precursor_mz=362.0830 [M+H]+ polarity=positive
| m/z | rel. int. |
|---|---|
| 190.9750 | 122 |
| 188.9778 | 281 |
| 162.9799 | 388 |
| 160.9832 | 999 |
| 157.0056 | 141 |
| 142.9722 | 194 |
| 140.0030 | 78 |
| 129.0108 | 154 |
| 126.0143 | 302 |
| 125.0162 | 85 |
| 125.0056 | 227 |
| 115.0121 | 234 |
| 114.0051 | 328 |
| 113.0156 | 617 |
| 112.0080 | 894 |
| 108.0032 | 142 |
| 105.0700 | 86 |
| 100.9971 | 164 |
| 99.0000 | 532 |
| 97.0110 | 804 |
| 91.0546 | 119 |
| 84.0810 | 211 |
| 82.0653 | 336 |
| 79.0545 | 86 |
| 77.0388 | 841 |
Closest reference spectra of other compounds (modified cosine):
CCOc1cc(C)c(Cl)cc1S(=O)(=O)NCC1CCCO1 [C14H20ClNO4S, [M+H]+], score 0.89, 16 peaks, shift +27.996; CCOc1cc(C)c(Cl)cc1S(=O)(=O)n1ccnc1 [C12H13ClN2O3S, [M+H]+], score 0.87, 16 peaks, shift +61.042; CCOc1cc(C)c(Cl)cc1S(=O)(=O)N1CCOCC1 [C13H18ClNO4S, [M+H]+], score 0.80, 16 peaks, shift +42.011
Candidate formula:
C15H20ClNO5S
Which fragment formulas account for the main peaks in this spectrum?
160.9832 C6H6ClOS+; 113.0156 C6H6Cl+; 77.0388 C6H5+
Diagnostic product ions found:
125.0162 = chlorobenzyl; 84.0810 = tetrahydropyridinium (piperidine type); 77.0388 = phenyl
Assigned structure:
CCOc1cc(C)c(Cl)cc1S(=O)(=O)N1CCC(C(=O)O)CC1
MS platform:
Bruker timsTOF Pro 2
Collision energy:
60 eV
Collision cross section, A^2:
177.7
